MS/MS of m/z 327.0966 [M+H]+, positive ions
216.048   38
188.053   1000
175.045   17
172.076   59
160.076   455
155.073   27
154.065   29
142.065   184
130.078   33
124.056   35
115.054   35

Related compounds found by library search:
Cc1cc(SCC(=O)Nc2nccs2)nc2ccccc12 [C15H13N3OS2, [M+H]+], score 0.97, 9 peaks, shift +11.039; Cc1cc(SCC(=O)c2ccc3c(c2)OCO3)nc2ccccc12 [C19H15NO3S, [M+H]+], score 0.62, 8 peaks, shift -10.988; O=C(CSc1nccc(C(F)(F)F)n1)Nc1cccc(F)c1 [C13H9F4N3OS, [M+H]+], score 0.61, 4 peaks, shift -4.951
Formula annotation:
C18H15FN2OS
Formula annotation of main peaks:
216.048 C12H10NOS+, 188.053 C11H10NS+, 142.065 C10H8N+
What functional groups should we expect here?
amide; thioether; benzene ring; pyridine; aryl fluoride
Which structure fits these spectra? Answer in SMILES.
Cc1cc(SCC(=O)Nc2ccccc2F)nc2ccccc12
MS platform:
Orbitrap ID-X
Energy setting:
NCE 60
